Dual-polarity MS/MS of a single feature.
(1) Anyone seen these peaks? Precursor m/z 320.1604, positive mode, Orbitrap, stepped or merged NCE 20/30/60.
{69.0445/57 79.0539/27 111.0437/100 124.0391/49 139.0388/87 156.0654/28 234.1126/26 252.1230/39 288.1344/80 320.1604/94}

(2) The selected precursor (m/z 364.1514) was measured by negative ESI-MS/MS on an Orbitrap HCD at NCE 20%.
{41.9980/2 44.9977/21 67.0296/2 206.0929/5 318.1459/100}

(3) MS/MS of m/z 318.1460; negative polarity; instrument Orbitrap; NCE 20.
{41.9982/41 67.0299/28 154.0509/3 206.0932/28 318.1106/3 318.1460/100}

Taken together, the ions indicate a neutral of 319.1531 from 320.1604 as [M+H]+; 319.1532 from 364.1514 as [M+HCOO]-; 319.1533 from 318.1460 as [M-H]-.
{"formula": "C16H21N3O4", "fragments": "from the [M+H]+ precursor, 288.1344 C15H18N3O3+; 139.0388 C7H7O3+; 124.0391 C6H6NO2+; 111.0437 C6H7O2+; 69.0445 C3H5N2+", "smiles": "COCc1ccc(C(=O)NC2CC(Cn3ccnc3)CC2O)o1"}
